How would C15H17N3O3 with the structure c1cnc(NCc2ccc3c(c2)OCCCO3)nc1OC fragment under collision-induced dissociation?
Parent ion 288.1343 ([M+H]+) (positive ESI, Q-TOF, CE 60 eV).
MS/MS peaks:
- >30%: 77.039 [C6H5+]; 105.034 [C7H5O+]; 123.045 [C7H7O2+]; 135.045 [C8H7O2+]
- 5-30%: 79.055 [C6H7+]; 91.055 [C7H7+]; 107.050 [C7H7O+]; 109.040 [C5H5N2O+]; 115.054 [C9H7+]; 163.076 [C10H11O2+]
- <5%: 69.045 [C3H5N2+]; 81.045 [C4H5N2+]; 117.070 [C9H9+]; 138.067 [C6H8N3O+]
CCS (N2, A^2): 166.6
